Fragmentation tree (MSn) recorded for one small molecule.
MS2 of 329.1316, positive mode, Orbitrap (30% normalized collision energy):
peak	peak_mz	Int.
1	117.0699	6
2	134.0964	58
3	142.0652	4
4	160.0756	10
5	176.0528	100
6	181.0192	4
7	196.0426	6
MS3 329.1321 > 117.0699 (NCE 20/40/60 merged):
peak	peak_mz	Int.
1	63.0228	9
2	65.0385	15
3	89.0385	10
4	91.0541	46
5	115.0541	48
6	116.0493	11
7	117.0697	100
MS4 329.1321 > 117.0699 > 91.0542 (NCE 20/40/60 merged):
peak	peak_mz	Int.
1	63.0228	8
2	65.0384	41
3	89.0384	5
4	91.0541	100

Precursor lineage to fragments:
C18H21N2O2S+ -(C9H12N2O2S)-> C9H9+ -(C2H2)-> C7H7+
Question: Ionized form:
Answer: [M+H]+
Question: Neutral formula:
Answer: C18H20N2O2S
Question: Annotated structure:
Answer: COc1ccc(OC)c(NC(=S)N2CCc3ccccc3C2)c1
